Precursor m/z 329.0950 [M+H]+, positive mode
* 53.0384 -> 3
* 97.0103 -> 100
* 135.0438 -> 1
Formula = C17H16N2O3S
Smiles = COc1ccc(-c2cc(CC(=O)NCc3cccs3)no2)cc1
Instrument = Orbitrap ID-X
Collision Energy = 60% (normalized)
